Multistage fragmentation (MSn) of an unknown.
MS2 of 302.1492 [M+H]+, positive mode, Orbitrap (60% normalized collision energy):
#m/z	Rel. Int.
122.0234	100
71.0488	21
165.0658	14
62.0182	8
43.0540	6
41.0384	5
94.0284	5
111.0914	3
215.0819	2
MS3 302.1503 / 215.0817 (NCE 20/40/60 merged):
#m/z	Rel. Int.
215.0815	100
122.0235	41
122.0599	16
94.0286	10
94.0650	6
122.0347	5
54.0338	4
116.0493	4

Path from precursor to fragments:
C16H20N3O3+, minus C4H9NO gives C12H11N2O2+
1. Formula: C16H19N3O3
2. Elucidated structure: O=C(NCCn1cccc1)c1ccc(OC2CCOC2)nc1
3. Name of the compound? N-(2-(1H-pyrrol-1-yl)ethyl)-6-((tetrahydrofuran-3-yl)oxy)nicotinamide
